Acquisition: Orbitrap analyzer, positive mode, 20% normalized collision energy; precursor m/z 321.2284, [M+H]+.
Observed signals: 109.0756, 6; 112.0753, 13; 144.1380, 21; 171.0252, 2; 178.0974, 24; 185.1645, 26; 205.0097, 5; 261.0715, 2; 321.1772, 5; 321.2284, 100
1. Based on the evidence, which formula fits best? C17H28N4O2
2. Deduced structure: Cc1n[nH]c(C)c1CC(=O)N1CCC(C(=O)NCC(C)C)CC1
